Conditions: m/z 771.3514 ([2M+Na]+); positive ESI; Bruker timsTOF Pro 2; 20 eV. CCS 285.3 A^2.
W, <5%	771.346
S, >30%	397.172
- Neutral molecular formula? C18H25F3N2O3
